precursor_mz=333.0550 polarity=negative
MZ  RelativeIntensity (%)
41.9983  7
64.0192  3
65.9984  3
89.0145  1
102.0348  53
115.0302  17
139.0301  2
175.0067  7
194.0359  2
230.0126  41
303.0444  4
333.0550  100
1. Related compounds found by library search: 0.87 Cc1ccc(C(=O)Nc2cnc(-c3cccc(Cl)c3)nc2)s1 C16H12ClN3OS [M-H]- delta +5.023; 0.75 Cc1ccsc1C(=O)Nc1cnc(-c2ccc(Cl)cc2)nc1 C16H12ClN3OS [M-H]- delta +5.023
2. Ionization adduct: [M-H]-
3. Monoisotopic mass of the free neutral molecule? 334.0621
4. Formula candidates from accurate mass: C18H11ClN4O (+0.4 ppm), C10H14F4N2O4S (+3.7 ppm), C16H16ClN2O2P (-4.5 ppm); 51 CHNOPSFCl formulas within 5 ppm
5. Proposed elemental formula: C18H11ClN4O
6. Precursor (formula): C18H10ClN4O-
7. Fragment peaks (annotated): 230.0126 C11H5ClN3O-, 115.0302 C7H3N2-, 102.0348 C7H4N-
8. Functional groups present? amide, nitrile, benzene ring, pyrimidine, aryl chloride
9. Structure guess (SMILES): N#Cc1ccc(C(=O)Nc2cnc(-c3cccc(Cl)c3)nc2)cc1
10. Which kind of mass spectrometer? Orbitrap ID-X, MSn scans merged into one pseudo-MS2
11. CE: NCE 20/40/45/60 merged
